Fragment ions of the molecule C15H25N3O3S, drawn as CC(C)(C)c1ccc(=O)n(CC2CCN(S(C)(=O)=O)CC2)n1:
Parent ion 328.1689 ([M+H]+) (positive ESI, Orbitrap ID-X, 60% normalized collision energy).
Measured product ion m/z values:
[[57.0699 7]|[68.0494 4]|[69.0698 31]|[82.0650 5]|[96.0807 27]|[97.0885 19]|[98.0963 64]|[108.0113 20]|[122.0269 8]|[153.1022 22]|[165.1023 5]|[176.0741 100]]
